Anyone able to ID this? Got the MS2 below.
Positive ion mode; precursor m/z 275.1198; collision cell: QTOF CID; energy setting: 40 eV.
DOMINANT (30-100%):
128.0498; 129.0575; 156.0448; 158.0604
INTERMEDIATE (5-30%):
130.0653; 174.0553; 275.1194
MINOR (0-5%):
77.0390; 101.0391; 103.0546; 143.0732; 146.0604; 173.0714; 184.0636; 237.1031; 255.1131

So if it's [M+H]+, the molecule itself is 275.1198 - 1.0073 = 274.1125 Da.
Of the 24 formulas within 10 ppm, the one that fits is C15H15FN2O2 (+2.8 ppm, RDBE 9).
Assigned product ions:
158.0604 C10H8NO+, loss of C5H8FNO
156.0448 C10H6NO+, loss of C5H10FNO
130.0653 C9H8N+, loss of C6H8FNO2
129.0575 C9H7N+, loss of C6H9FNO2
128.0498 C9H6N+, loss of C6H10FNO2
Fragment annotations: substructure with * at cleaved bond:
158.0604 *C(=O)c1cccc2ccncc12
156.0448 *C(=O)c1cccc2ccncc12
130.0653 *c1cccc2ccncc12
129.0575 *c1cccc2ccncc12
Everything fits [(2S,4S)-4-fluoro-1-(isoquinoline-8-carbonyl)pyrrolidin-2-yl]methanol, C15H15FN2O2, SMILES O=C(c1cccc2ccncc12)N1CC(F)CC1CO.
